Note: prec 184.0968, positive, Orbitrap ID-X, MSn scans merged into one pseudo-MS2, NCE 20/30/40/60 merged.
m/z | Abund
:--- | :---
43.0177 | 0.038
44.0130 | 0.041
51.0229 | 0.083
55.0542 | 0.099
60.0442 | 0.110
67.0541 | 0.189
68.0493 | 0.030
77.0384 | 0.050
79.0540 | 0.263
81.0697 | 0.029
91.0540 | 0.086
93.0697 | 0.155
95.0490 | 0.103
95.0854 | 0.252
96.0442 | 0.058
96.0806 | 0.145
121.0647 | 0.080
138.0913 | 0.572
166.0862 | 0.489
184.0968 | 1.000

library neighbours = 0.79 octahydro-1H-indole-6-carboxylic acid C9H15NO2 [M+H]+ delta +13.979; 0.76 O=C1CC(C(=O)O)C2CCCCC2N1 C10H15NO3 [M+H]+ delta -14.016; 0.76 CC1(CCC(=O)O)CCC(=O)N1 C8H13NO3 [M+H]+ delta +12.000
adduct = [M+H]+
formula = C9H13NO3
fragments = 166.0862 C9H12NO2+, 138.0913 C8H12NO+, 96.0806 C6H10N+, 95.0854 C7H11+, 93.0697 C7H9+, 79.0540 C6H7+, 67.0541 C5H7+, 60.0442 C2H6NO+
smiles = C1C(C(=O)O)CCC2CC(=O)NC12
